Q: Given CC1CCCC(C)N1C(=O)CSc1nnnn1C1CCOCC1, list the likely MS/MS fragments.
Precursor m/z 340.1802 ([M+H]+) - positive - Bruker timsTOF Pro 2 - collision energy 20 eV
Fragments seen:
[114.1287 = 23 "C7H16N+" / 143.0031 = 3 "C3H3N4OS+" / 144.0850 = 19 "C7H14NS+" / 186.0956 = 100 "C9H16NOS+" / 188.0910 = 5 / 227.0603 = 16 "C8H11N4O2S+" / 256.1227 = 3 "C10H18N5OS+" / 340.1809 = 65 "C15H26N5O2S+"]
CCS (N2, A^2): 184.1
